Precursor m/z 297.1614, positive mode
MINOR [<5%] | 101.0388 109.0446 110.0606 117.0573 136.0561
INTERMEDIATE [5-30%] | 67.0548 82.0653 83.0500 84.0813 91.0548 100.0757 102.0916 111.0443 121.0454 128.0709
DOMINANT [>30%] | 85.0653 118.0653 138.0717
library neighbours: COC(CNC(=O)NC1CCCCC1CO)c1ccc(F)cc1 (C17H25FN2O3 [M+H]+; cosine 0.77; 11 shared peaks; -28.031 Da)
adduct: [M+H]+
neutral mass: 296.1536
candidate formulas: C15H21FN2O3 (+1.7 ppm), C13H26FO4P (-3.9 ppm), C13H18F2N6 (-6.7 ppm), C15H24ClF3 (+7.6 ppm); 25 CHNOPSFCl formulas within 10 ppm
formula: C15H21FN2O3
fragments: 138.0717 C8H9FN+; 118.0653 C8H8N+; 85.0653 C5H9O+
rdbe: 6
groups: alcohol; methoxy; urea; benzene ring; pyrrolidine; aryl fluoride
smiles: COC(CNC(=O)N1CCCC1CO)c1ccc(F)cc1
instrument: Bruker timsTOF Pro 2
collision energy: 40 eV
ccs: 168.4
